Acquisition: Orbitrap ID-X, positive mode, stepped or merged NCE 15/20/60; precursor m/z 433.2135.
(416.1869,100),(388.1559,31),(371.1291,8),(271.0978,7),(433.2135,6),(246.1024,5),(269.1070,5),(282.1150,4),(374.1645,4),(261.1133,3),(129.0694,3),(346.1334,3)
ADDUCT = [M+H]+
FORMULA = C27H24N6
FRAGMENTS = 416.1869 C27H22N5+, 388.1559 C25H18N5+, 371.1291 C25H15N4+, 271.0978 C17H11N4+, 261.1133 C16H13N4+, 246.1024 C16H12N3+, 129.0694 C10H9+
RDBE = 19
CLASS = Organoheterocyclic compounds > Pyridines and derivatives > Phenylpyridines
SMILES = Nc1ncccc1-c1nc2ccc(-c3ccccc3)nc2n1-c1ccc(C2(N)CCC2)cc1
NAME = miransertib
